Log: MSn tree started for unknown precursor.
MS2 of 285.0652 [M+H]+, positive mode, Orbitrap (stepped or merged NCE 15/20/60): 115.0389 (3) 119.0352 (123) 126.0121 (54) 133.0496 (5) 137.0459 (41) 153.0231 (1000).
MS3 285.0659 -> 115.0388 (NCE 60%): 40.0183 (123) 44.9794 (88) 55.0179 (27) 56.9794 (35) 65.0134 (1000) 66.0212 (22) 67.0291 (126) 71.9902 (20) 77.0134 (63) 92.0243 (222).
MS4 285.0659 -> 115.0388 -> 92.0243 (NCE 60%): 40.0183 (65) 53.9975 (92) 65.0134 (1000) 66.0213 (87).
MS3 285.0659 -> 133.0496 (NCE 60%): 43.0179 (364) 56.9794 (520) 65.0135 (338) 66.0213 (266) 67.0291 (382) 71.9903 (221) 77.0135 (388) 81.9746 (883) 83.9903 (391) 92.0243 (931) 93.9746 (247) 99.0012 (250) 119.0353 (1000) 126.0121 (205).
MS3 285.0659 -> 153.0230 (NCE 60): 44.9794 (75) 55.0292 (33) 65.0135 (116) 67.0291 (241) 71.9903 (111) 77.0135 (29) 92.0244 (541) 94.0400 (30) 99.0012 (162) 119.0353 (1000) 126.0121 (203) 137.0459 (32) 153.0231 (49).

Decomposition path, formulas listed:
C10H13N4O4S+ -(C5H6N4OS)-> C5H7O3+
C10H13N4O4S+ -(C5H4N4S)-> C5H9O4+
C10H13N4O4S+ -(C5H8O4)-> C5H5N4S+
Question: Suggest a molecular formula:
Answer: C10H12N4O4S
Question: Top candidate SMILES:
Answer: OCC1OC(n2cnc3c(=S)nc[nH]c32)C(O)C1O
